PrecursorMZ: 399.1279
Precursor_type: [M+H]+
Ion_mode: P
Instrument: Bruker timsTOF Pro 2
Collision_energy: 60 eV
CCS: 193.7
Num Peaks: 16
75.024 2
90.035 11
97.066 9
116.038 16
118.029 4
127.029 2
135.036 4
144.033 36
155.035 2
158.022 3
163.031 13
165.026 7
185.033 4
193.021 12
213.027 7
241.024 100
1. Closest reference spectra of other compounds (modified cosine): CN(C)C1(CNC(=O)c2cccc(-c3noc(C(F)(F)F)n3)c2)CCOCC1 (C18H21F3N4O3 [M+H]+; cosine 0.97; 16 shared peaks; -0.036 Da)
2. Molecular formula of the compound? C17H17F3N4O4
3. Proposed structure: NC(=O)C1(CNC(=O)c2cccc(-c3noc(C(F)(F)F)n3)c2)CCOCC1
